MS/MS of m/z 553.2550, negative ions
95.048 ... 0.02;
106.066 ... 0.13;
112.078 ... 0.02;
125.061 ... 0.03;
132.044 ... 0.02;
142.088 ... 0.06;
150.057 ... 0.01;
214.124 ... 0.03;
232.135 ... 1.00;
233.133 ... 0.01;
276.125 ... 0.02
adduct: [2M-H]-
formula: C15H19NO4
precursor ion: C30H37N2O8-
groups: carboxylic acid, amide, benzene ring
smiles: OC(=O)c1ccc(C)c(NC(=O)CC2CCOCC2)c1
instrument: Bruker timsTOF Pro 2
collision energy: 60 eV
ccs: 238.9
